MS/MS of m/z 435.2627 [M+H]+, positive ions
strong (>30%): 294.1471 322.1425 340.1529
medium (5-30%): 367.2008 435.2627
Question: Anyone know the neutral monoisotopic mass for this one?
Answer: 434.2543
Question: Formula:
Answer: C23H30N8O
Question: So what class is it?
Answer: Organoheterocyclic compounds > Diazinanes > Piperazines
Question: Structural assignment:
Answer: CN(C)C(=O)c1cc2cnc(Nc3ccc(N4CCNCC4)cn3)nc2n1C1CCCC1
Question: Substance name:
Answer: Ribociclib
Question: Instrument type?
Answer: Orbitrap ID-X
Question: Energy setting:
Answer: 45% (normalized)
